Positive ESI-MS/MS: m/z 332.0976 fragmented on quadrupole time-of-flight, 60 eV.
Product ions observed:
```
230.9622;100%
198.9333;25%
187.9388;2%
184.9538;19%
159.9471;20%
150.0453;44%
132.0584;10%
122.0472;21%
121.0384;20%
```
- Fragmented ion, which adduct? [M+H]+
- Give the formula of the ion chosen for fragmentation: C14H19FNO5S+
- Neutral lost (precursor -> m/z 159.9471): C10H19FN
- Formula: C14H18FNO5S
- What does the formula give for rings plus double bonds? 6
- Please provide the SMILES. COCC1(C(=O)O)CCCN1S(=O)(=O)Cc1ccccc1F
